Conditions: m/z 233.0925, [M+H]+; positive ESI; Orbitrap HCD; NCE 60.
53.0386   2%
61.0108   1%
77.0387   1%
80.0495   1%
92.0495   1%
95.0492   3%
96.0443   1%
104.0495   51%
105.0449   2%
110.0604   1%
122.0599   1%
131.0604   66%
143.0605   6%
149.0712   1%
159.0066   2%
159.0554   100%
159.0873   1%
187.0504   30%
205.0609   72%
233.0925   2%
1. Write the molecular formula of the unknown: C12H12N2O3
2. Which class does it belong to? Naphthyridines
3. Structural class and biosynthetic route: Alkaloids > Nicotinic acid alkaloids > Pyridine alkaloids
4. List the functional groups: carboxylic acid, pyridine
5. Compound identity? nalidixic acid
6. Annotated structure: CCn1cc(C(=O)O)c(=O)c2ccc(C)nc21
